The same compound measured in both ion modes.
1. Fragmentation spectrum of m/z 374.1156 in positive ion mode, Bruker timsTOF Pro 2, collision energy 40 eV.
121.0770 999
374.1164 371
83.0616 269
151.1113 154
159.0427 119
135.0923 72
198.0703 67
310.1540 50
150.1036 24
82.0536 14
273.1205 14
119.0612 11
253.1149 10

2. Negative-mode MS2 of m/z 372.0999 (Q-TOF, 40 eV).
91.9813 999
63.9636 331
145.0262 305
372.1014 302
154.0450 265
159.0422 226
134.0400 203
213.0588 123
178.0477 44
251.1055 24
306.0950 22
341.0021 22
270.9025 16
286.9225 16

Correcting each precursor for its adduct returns 373.1083 from 374.1156 as [M+H]+; 373.1072 from 372.0999 as [M-H]-.
Based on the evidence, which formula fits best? C16H18F3N3O2S
MS2 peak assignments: from the [M+H]+ precursor, 159.0427 C8H6F3+; 83.0616 C4H7N2+
Structure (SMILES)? N(CC1CCn2ccnc2C1)S(=O)(=O)Cc1ccccc1C(F)(F)F
Proposed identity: N-({5H,6H,7H,8H-imidazo[1,2-a]pyridin-7-yl}methyl)-1-[2-(trifluoromethyl)phenyl]methanesulfonamide
